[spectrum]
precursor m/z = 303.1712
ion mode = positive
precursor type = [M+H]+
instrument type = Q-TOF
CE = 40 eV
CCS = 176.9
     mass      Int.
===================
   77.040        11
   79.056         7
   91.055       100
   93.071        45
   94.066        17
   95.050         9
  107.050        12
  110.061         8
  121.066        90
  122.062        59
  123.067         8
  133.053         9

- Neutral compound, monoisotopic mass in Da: 302.1630
- The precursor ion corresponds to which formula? C17H23N2O3+
- For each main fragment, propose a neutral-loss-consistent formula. 122.062 C7H8NO+; 121.066 C8H9O+; 107.050 C7H7O+; 95.050 C6H7O+; 94.066 C6H8N+; 93.071 C7H9+; 91.055 C7H7+; 77.040 C6H5+
- Annotate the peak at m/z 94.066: C6H8N+
- Single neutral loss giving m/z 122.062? C10H15NO2
- Do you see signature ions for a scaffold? 77.040 = phenyl
- Elemental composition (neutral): C17H22N2O3
- Index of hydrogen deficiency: 8
- Contained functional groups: amide, tertiary amine, benzene ring, furan
- What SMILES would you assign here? Cc1ccc(OCC(=O)NCC(c2ccco2)N(C)C)cc1
